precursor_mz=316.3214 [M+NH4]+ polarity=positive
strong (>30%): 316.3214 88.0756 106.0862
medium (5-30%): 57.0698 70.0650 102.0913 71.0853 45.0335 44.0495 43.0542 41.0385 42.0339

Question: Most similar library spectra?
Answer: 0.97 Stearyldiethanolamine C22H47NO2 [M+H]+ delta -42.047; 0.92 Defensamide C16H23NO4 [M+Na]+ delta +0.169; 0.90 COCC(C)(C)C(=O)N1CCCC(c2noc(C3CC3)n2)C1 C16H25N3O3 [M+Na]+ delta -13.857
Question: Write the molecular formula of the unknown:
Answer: C19H38O2
Question: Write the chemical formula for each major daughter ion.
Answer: 71.0853 C5H11+; 57.0698 C4H9+; 45.0335 C2H5O+
Question: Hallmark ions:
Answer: 57.0698 = butyl cation
Question: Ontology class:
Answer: Lipids and lipid-like molecules > Fatty Acyls > Fatty acid esters
Question: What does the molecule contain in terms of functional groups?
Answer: ester; methoxy; long alkyl chain
Question: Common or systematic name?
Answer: Methyl stearate
Question: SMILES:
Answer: CCCCCCCCCCCCCCCCCC(=O)OC
Question: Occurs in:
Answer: Vaccinium vitis-idaea, Pueraria montana, Cinnamomum philippinense, Cinnamomum kotoense
Question: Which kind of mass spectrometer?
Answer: Orbitrap ID-X, MSn scans merged into one pseudo-MS2
Question: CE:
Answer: stepped or merged NCE 20/40/45/60
